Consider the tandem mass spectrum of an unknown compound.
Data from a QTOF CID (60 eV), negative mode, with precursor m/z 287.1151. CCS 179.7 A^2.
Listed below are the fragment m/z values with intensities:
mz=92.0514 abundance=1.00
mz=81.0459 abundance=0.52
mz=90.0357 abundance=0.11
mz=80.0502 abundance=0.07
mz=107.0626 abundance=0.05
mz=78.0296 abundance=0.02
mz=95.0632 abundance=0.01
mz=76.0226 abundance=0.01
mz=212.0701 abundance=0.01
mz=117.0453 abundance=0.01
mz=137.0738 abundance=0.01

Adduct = [M-H]-
Neutral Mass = 288.1222
Fragments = 107.0626 C6H7N2-, 92.0514 C6H6N-, 90.0357 C6H4N-, 81.0459 C4H5N2-, 80.0502 C5H6N-
Formula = C14H16N4O3
Smiles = Cc1nc(C(=O)NC(C)c2cnn(C)c2)ccc1C(=O)O
